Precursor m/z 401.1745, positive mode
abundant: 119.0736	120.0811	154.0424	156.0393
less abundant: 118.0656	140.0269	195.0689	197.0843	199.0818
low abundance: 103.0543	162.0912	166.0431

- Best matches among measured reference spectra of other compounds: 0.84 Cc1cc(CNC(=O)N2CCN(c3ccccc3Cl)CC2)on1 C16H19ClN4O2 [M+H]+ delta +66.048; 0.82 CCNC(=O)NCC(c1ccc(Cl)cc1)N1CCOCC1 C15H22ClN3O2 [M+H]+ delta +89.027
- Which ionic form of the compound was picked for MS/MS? [M+H]+
- Give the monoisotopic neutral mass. 400.1666
- Which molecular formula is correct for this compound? C21H25ClN4O2
- Write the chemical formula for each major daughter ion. 154.0424 C8H9ClN+; 120.0811 C8H10N+; 119.0736 C8H9N+
- Anyone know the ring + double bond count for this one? 11
- Groups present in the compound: amide; aniline nitrogen; urea; benzene ring; piperazine; aryl chloride
- What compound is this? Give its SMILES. C1CN(c2cccc(Cl)c2)CCN1C(=O)NC(C)c1cccc(NC(C)=O)c1
- Which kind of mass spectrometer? Bruker timsTOF Pro 2
- Collision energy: 60 eV
- Collision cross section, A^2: 191.8
